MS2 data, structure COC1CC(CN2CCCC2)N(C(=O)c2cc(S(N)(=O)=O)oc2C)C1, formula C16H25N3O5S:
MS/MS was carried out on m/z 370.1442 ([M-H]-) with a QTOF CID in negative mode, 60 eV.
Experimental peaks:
{77.965, 100}
{78.973, 6}
{81.034, 3}
{107.013, 5}
{120.046, 3}
{143.977, 19}
{146.061, 2}
{148.040, 2}
{174.057, 3}
{291.175, 3}
CCS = 193.4
